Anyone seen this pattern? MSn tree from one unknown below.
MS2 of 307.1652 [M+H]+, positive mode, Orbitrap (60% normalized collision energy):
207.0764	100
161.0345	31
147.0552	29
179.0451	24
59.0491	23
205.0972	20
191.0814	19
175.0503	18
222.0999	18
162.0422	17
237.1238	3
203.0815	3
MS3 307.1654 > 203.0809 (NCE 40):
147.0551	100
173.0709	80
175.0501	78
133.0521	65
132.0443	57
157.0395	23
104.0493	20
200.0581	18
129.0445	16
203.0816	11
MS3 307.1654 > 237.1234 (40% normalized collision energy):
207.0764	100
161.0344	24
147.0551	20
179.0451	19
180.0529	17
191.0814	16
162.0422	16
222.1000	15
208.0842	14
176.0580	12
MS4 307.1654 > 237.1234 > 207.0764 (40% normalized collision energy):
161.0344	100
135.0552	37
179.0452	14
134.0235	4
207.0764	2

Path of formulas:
C16H23N2O4+ -(C5H12O2)-> C11H11N2O2+
C16H23N2O4+ -(C4H6O)-> C12H17N2O3+ -(C2H6)-> C10H11N2O3+
Suggest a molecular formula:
C16H22N2O4
Deduced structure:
CCOC(=O)Nc1ccc2c(c1)N(CC)C(=O)C(C)(C)CO2
